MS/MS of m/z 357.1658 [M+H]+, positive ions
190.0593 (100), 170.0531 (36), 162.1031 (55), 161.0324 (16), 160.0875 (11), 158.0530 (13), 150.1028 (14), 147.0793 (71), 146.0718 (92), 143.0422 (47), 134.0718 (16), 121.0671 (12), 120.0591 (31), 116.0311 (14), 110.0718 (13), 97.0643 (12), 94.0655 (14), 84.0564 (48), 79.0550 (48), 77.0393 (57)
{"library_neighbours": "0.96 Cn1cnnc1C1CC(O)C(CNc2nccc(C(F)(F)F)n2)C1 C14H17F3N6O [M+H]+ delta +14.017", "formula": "C15H19F3N6O", "smiles": "Cc1cc(C(F)(F)F)nc(NCC2CC(c3nncn3C)CC2O)n1", "instrument": "Bruker timsTOF Pro 2", "collision_energy": "60 eV", "ccs": "182.9"}
